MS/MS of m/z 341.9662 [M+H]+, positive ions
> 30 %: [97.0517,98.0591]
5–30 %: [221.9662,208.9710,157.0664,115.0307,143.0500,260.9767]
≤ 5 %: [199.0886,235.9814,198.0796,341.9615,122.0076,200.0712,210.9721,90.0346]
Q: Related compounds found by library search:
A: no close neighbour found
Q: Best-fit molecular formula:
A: C10H8BrN5O2S
Q: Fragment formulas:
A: 122.0076 C6H4NS+; 97.0517 C3H5N4+
Q: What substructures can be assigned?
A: nitrile, sulfonamide, benzene ring, aryl bromide
Q: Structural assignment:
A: Cn1ncnc1NS(=O)(=O)c1cccc(Br)c1C#N
Q: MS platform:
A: Bruker timsTOF Pro 2
Q: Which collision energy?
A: 40 eV
Q: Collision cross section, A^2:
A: 159.2
